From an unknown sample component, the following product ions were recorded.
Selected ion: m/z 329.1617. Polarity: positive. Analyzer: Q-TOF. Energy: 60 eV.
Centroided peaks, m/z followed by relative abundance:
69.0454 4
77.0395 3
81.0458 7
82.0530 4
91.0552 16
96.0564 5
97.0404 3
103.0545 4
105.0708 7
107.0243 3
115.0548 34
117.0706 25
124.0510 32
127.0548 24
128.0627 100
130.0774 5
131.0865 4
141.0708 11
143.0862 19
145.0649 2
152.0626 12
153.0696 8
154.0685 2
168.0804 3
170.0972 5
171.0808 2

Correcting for [M+H]+, the parent compound comes out at 329.1617 - 1.0073 = 328.1544 Da.
Exam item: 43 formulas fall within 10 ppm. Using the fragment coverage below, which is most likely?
C17H20N4O3 +2.7 ppm, 99%
C10H17FN10O2 +7.4 ppm, 99%
C12H18F2N8O -8.4 ppm, 99%
Tie-break: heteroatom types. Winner C17H20N4O3 (+2.7 ppm, RDBE 10); runner-up C10H17FN10O2 needs more element kinds.
Working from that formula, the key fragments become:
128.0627 C10H8+, loss of C7H13N4O3
127.0548 C10H7+, loss of C7H14N4O3
124.0510 C5H6N3O+, loss of C12H15NO2
117.0706 C9H9+, loss of C8H12N4O3
115.0548 C9H7+, loss of C8H14N4O3
Substructures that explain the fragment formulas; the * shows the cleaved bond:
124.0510 *C(=O)Nc1cnn(C)c1
Taken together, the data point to Cn1cc(NC(=O)N2CCC(c3ccccc3C(=O)O)CC2)cn1 (C17H20N4O3).
